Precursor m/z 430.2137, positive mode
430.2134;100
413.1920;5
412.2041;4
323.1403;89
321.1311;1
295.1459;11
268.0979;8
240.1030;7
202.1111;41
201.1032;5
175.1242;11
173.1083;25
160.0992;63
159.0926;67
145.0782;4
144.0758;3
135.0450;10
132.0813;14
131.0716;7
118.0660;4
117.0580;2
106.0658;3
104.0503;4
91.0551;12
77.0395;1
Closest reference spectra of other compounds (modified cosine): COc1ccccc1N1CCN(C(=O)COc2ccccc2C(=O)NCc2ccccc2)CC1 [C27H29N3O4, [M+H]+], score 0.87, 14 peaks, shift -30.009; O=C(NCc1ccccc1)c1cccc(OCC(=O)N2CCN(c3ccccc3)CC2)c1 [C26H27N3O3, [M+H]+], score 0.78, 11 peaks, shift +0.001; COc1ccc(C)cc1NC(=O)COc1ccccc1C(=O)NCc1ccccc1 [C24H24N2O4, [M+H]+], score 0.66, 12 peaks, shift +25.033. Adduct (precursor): [M+H]+. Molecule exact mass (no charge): 429.2052. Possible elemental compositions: C26H27N3O3 (+2.8 ppm), C23H31N3O3S (-5.1 ppm), C22H36ClNO3S (-9.4 ppm), C14H24F5N9O (+9.4 ppm); 113 CHNOPSFCl formulas within 10 ppm. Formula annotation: C26H27N3O3. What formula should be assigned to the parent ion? C26H28N3O3+. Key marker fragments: 91.0551 = benzyl/tropylium. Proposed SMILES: O=C(NCc1ccccc1)c1ccccc1OCC(=O)N1CCN(c2ccccc2)CC1. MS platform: Bruker timsTOF Pro 2. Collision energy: stepped 20/40/60 eV. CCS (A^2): 213.7.
